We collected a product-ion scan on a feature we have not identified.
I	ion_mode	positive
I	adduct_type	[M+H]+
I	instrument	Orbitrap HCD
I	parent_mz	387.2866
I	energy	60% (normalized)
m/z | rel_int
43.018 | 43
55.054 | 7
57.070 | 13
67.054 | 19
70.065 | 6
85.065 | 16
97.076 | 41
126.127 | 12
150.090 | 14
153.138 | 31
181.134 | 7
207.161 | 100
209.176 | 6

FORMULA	C21H34N6O
SMILES	Cc1cc(C)n(Cc2nnc(N3CCC(C(C)(C)C)C3)n2CC2CCCO2)n1
